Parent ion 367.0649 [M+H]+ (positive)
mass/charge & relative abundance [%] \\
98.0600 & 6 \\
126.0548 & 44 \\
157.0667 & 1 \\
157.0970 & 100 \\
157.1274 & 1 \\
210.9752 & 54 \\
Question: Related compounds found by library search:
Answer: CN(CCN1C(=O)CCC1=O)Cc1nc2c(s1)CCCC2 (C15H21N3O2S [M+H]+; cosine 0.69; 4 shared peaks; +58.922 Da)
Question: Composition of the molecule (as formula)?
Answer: C16H19BrN2O3
Question: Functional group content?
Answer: amide; lactam; benzene ring; aryl bromide
Question: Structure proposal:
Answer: N(C)(C(=O)CN1CCCC1=O)C1CCOc2ccc(Br)cc21
Question: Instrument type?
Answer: Orbitrap ID-X
Question: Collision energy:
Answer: 15% (normalized)
